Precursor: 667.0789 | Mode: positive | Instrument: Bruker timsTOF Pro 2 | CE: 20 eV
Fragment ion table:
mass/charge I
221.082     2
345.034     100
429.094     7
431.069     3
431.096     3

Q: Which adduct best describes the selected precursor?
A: [2M+Na]+
Q: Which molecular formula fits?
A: C14H14N2O3S2
